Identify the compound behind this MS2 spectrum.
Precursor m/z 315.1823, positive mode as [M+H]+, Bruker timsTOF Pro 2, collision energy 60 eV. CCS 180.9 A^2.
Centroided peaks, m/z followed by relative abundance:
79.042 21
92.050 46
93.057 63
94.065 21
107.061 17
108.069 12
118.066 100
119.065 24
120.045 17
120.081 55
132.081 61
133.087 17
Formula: C17H22N4O2
Smiles: CCn1cc(OC2CCCC2NC(=O)c2ccncc2C)cn1
